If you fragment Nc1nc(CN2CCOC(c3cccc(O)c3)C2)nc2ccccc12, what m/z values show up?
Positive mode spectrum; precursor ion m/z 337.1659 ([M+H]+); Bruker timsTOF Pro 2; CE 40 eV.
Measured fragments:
Mz = 129.0455, rel = 22, ion = C8H5N2+
Mz = 146.0708, rel = 41, ion = C8H8N3+
Mz = 148.0763, rel = 44, ion = C9H10NO+
Mz = 158.0717, rel = 73, ion = C9H8N3+
Mz = 159.0793, rel = 93, ion = C11H11O+
Mz = 192.1022, rel = 29, ion = C11H14NO2+
Mz = 201.1141, rel = 100, ion = C11H13N4+
Mz = 276.1138, rel = 29, ion = C17H14N3O+
CCS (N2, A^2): 182.7
